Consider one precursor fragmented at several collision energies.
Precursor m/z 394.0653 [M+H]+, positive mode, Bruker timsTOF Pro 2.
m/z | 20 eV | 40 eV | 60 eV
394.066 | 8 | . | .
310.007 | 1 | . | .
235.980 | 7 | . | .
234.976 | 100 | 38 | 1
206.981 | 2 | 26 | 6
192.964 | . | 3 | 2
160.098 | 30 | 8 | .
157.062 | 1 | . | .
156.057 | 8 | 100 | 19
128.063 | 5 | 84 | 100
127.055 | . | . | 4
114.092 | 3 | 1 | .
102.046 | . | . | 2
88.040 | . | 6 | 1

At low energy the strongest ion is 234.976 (C11H8BrO+), but at high energy 128.063 (C10H8+) outgrows it.
Question: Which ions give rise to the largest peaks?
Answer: 234.976 C11H8BrO+, 206.981 C10H8Br+, 160.098 C7H14NO3+, 156.057 C11H8O+, 128.063 C10H8+
Question: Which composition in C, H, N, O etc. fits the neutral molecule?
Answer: C18H20BrNO4
Question: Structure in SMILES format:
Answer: O=C(O)CN(C(=O)C1C2Cc3c(Br)cccc3C21)C1CCOCC1
